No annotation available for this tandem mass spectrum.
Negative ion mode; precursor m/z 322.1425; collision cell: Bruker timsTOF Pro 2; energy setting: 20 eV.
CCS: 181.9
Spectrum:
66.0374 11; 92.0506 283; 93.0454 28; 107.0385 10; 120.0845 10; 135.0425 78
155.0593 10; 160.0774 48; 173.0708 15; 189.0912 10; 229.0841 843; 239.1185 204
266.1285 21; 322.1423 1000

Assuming [M-H]-, subtracting the adduct gives 322.1425 + 1.0073 = 323.1498 Da for the neutral.
Of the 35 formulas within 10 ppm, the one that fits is C16H17N7O (+1.0 ppm, RDBE 12).
Reading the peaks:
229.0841 C10H9N6O-, loss of C6H7N
160.0774 C10H10NO-, loss of C6H6N6
135.0425 C4H3N6-, loss of C12H13NO
92.0506 C6H6N-, loss of C10H10N6O
These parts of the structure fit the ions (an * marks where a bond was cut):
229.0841 *C(=O)C1CCCN(c2ccc3nnnn3n2)C1
135.0425 *N(*)c1ccc2nnnn2n1
92.0506 *Nc1ccccc1
The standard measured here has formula C16H17N7O and structure O=C(Nc1ccccc1)C1CCCN(c2ccc3nnnn3n2)C1.
